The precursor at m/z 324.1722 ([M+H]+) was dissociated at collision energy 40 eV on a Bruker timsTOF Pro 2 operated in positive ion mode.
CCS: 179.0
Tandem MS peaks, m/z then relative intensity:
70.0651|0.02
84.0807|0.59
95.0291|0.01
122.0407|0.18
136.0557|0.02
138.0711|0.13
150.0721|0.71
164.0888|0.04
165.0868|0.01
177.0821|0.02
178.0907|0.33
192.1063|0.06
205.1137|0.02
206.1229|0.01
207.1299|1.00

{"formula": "C16H22FN3O3", "smiles": "CC(NC(=O)C(C)N1CCN(c2ccc(F)cc2)CC1)C(=O)O"}
